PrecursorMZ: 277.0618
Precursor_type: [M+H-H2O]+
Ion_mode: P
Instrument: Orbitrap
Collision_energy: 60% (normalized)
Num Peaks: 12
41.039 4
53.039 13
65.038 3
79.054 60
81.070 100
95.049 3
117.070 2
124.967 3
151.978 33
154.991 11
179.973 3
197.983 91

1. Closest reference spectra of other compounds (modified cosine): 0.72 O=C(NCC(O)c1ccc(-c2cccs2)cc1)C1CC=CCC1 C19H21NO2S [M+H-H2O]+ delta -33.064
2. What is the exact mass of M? 294.0650
3. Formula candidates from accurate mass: C11H13F3N2O2S (+0.4 ppm), C13H11FN2O5 (-0.4 ppm), C9H7F5N6 (-0.5 ppm), C13H17ClF2OS (-2.0 ppm), C7H17Cl2FN4O3 (-3.7 ppm); 26 CHNOPSFCl formulas within 5 ppm
4. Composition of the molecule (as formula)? C11H13F3N2O2S
5. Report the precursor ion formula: C11H12F3N2OS+
6. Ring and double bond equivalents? 5
7. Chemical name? N-[(1-hydroxycyclopentyl)methyl]-5-(trifluoromethyl)-1,3-thiazole-4-carboxamide
8. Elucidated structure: OC1(CNC(=O)c2ncsc2C(F)(F)F)CCCC1
